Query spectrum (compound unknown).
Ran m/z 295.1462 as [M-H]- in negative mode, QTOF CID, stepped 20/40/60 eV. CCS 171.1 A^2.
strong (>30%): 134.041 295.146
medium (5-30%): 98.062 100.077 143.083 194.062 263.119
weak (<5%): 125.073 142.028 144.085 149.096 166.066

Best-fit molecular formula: C15H21FN2O3. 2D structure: COC(CNC(=O)N1CCCC1CO)c1ccc(F)cc1.
